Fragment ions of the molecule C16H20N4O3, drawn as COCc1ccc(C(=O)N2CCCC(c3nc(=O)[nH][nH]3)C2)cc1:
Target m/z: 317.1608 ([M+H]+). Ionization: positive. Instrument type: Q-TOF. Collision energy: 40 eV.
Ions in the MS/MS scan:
149.061  100 C9H9O2+, 89.039  46 C7H5+, 121.066  8 C8H9O+, 118.042  4 C6H4N3+, 91.055  4 C7H7+
